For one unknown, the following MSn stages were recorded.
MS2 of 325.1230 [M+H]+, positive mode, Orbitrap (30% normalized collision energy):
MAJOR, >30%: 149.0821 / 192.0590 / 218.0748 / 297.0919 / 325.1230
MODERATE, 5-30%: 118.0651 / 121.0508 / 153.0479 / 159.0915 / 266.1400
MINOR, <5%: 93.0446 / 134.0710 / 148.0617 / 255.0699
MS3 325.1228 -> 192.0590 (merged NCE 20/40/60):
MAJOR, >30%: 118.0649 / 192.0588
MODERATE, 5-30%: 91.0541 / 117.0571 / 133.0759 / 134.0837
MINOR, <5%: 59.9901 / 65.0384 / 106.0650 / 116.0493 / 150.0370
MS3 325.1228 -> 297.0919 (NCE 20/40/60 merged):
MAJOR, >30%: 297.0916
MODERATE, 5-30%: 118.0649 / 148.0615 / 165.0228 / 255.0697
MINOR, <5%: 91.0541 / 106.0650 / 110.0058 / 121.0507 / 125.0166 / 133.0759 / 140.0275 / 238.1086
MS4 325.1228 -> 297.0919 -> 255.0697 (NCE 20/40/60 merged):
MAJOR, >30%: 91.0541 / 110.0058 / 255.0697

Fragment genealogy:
C16H17N6S+ -(C2H4)-> C14H13N6S+ -(CH2N2)-> C13H11N4S+
formula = C16H16N6S
smiles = CCn1nc(C)cc1-c1nn2c(-c3ccc(C)cc3)nnc2s1
